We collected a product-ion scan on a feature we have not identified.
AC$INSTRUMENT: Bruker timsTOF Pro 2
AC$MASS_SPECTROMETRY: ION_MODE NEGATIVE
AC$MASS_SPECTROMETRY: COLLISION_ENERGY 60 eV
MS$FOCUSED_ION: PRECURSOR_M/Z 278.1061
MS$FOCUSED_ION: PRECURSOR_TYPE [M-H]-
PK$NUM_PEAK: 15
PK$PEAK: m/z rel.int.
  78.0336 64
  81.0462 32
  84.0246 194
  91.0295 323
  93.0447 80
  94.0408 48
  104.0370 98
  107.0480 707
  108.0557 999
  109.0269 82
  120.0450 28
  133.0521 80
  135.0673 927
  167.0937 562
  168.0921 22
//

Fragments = 167.0937 C7H11N4O-; 135.0673 C6H7N4-; 133.0521 C6H5N4-; 108.0557 C5H6N3-; 93.0447 C5H5N2-; 91.0295 C5H3N2-; 84.0246 C4H3FN-; 78.0336 C5H4N-
Formula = C12H14FN5O2
Groups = amide, methoxy, pyrrolidine, aryl fluoride
Name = 4-[(3S,4S)-1-(4-fluoro-1H-pyrrole-2-carbonyl)-4-methoxypyrrolidin-3-yl]-1H-1,2,3-triazole
Smiles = COC1CN(C(=O)c2cc(F)c[nH]2)CC1c1c[nH]nn1
